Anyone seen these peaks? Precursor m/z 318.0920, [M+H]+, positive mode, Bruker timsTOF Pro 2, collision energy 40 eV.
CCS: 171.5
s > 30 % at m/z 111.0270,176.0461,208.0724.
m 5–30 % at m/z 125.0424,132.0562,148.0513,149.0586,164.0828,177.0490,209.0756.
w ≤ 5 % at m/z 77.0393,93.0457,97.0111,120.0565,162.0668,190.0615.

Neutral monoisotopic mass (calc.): 317.0834. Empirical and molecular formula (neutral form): C15H15N3O3S. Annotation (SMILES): COc1c(C(=O)OCCc2cccs2)cnc2c1cnn2C.
